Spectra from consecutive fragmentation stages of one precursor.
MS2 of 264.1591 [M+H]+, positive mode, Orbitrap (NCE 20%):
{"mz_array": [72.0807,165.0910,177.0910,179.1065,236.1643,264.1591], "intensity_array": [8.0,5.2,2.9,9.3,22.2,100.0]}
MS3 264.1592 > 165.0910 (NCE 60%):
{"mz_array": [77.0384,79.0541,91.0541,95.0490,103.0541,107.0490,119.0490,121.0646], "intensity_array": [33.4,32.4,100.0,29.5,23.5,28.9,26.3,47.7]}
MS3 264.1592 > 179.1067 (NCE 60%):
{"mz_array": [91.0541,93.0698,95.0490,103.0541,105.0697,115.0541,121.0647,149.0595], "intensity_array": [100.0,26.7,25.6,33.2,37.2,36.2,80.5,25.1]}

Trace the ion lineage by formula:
C15H22NO3+ -(C5H9NO)-> C10H13O2+
C15H22NO3+ -(C4H7NO)-> C11H15O2+
{"formula": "C15H21NO3", "smiles": "CCCN1CCc2cc(OC)c(OC)cc2CC1=O"}
